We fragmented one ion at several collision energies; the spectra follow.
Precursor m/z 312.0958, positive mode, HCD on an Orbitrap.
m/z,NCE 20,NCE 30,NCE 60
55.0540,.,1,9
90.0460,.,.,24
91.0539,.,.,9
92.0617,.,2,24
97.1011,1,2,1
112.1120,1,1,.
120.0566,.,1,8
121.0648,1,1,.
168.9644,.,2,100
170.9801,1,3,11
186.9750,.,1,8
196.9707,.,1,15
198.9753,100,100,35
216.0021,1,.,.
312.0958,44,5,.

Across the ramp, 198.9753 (C8H8BrO+) is the base peak at the low end and 168.9644 (C7H6Br+) at the high end.
1. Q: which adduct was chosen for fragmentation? [M+H]+
2. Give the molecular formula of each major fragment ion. 198.9753 C8H8BrO+, 170.9801 C7H8Br+, 168.9644 C7H6Br+, 92.0617 C7H8+, 90.0460 C7H6+
3. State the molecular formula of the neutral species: C15H22BrNO
4. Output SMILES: COc1ccc(Br)cc1CNC1CCCCC1C
